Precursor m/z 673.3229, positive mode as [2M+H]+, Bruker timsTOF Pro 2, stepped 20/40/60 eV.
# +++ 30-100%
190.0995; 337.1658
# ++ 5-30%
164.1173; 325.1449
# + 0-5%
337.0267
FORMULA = C19H20N4O2
SMILES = O=C(NCc1cc2ccccc2o1)NC1CCN(c2ccccn2)C1
